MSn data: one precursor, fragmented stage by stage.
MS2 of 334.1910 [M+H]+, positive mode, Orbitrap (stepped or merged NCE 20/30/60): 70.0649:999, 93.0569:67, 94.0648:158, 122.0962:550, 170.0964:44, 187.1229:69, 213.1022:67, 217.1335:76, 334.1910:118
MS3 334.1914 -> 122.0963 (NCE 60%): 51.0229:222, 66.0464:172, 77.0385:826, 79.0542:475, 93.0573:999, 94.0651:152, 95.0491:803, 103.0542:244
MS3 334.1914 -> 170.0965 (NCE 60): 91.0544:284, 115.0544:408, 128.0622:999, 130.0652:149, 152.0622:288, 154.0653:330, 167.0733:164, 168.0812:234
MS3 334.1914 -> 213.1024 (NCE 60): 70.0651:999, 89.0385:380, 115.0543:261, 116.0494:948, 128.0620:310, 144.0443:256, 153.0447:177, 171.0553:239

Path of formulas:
C21H24N3O+ -(C13H12N2O)-> C8H12N+
C21H24N3O+ -(C9H12N2O)-> C12H12N+
C21H24N3O+ -(C8H11N)-> C13H13N2O+
FORMULA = C21H23N3O
SMILES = CCc1ccc(NC(=O)N2CCCC2C(C#N)c2ccccc2)cc1
